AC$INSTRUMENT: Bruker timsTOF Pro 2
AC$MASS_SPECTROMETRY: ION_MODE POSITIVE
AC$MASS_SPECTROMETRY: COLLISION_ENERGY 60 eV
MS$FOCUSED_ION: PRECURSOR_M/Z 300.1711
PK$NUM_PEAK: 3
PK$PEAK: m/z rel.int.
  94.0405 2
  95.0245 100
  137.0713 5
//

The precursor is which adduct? [M+H]+
Computed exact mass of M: 299.1634
Candidate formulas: C10H21N9S (-0.8 ppm), C17H21N3O2 (+1.5 ppm), C14H22FN3O3 (-2.3 ppm), C11H23F2N3O4 (-6.1 ppm), C15H20F3N3 (+9.7 ppm); 23 CHNOPSFCl formulas within 10 ppm
Top-ranked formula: C17H21N3O2
Deduce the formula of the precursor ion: C17H22N3O2+
Exercise: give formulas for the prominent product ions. 137.0713 C7H9N2O+; 95.0245 C4H3N2O+
Chemical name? 2-methyl-4-[1-(propan-2-yl)-1H-pyrazole-3-carbonyl]-2,3,4,5-tetrahydro-1,4-benzoxazepine
Enter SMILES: CC1CN(C(=O)c2ccn(C(C)C)n2)Cc2ccccc2O1
